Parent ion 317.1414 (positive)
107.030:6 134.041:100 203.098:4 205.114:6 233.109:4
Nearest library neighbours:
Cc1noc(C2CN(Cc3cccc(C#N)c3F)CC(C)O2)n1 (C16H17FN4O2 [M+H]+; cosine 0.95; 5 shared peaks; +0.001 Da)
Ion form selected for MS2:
[M+H]+
Top-ranked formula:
C16H17FN4O2
Any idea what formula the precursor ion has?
C16H18FN4O2+
Exercise: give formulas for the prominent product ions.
205.114 C12H14FN2+; 134.041 C8H5FN+; 107.030 C7H4F+
Note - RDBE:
10
What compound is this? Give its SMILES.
c1(C#N)ccc(F)c(CN2CC(C)OC(c3nc(C)no3)C2)c1
So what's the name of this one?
4-fluoro-3-{[(2R,6R)-2-methyl-6-(3-methyl-1,2,4-oxadiazol-5-yl)morpholin-4-yl]methyl}benzonitrile
Instrument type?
Bruker timsTOF Pro 2
Energy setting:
40 eV
CCS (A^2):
180.8
